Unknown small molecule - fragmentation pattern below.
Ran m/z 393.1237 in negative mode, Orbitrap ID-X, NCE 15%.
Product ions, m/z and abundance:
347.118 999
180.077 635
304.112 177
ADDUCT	[M+HCOO]-
FORMULA	C16H20N4O3S
SMILES	c1cc(CC(C)NC(=O)NCc2cn(C3CC3)c(=O)[nH]c2=O)cs1
